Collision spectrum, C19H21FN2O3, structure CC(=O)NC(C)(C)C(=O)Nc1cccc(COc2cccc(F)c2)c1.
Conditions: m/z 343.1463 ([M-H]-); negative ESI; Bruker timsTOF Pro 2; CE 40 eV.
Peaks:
# DOMINANT, >30%
111.025 [C6H4FO-]; 190.111 [C11H14N2O-]; 216.084 [C13H11FNO-]; 301.137 [C17H18FN2O2-]
# INTERMEDIATE, 5-30%
105.059 [C7H7N-]; 132.045 [C8H6NO-]; 196.078; 232.123
# MINOR, <5%
215.075 [C13H10FNO-]
